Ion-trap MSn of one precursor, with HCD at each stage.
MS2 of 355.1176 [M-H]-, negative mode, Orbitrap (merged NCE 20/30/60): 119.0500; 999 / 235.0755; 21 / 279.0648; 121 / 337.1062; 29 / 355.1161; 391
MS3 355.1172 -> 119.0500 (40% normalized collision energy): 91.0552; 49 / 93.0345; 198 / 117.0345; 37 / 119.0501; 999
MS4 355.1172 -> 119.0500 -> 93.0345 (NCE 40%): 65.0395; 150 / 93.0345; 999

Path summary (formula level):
C20H19O6- -(C12H12O5)-> C8H7O- -(C2H2)-> C6H5O-
{"formula": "C20H20O6", "smiles": "CC(C)(O)C1Oc2cc3c(cc2C1O)C(=O)CC(c1ccc(O)cc1)O3"}
